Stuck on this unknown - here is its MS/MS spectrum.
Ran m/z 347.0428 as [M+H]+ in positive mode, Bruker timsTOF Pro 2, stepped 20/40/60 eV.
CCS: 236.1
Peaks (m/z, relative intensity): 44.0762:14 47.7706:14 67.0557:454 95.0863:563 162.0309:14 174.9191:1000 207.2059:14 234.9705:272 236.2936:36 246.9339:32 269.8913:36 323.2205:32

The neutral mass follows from [M+H]+ as 347.0428 - 1.0073 = 346.0355 Da.
Allowing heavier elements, C13H19BrN2O2S fits at +1.3 ppm (RDBE 5).
Annotated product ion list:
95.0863 C7H11+, loss of C6H9BrN2O2S
67.0557 C5H7+, loss of C8H13BrN2O2S
Answer: 3-[(5-bromothiophen-2-yl)methyl]-1-(2,2-dimethyloxan-4-yl)urea; C13H19BrN2O2S; CC1(C)CC(NC(=O)NCc2ccc(Br)s2)CCO1
